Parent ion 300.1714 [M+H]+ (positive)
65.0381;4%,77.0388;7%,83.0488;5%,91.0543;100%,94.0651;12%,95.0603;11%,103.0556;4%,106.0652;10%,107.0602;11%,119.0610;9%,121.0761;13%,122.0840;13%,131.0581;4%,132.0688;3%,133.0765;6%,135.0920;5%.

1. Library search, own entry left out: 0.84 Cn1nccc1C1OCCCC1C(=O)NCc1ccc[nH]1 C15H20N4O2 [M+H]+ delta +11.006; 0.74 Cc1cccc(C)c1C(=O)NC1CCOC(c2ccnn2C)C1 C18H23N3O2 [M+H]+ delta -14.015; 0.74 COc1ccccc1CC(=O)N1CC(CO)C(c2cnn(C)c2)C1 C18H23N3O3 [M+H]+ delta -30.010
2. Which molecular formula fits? C17H21N3O2
3. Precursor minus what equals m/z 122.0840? C10H12NO2
4. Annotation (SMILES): Cn1nccc1C1OCCC1CNC(=O)C1C=CC=CC=C1
5. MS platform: Bruker timsTOF Pro 2
6. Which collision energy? 60 eV
7. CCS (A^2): 169.4
